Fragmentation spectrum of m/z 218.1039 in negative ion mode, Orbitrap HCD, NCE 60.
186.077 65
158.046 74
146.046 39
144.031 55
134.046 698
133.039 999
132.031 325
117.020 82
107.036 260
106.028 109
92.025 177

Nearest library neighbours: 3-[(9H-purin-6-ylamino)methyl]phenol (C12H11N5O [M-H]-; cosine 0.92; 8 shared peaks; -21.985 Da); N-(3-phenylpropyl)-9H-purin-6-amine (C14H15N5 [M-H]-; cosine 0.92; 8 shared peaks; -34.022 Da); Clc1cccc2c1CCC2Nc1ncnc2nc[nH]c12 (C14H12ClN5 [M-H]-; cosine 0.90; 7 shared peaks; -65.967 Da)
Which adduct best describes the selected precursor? [M-H]-
Possible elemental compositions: C10H21NS2 (-1.7 ppm), C5H13F4N5 (+2.1 ppm), C9H17NO5 (+2.3 ppm), C10H13N5O (-3.8 ppm)
Which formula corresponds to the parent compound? C10H13N5O
Identify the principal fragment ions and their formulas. 134.046 C5H4N5-, 133.039 C5H3N5-, 132.031 C5H2N5-
Suggested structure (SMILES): c1nc2ncnc(NCC=C(C)CO)c2[nH]1
Compound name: trans-Zeatin
